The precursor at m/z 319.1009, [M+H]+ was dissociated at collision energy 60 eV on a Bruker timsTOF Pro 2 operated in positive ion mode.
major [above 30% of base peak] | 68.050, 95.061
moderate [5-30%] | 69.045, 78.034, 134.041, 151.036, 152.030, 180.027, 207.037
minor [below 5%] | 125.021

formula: C15H12F2N4O2
precursor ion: C15H13F2N4O2+
groups: ester; benzene ring; pyrazole; aryl fluoride
smiles: O=C(OCCc1cn[nH]c1)c1c[nH]nc1-c1c(F)cccc1F
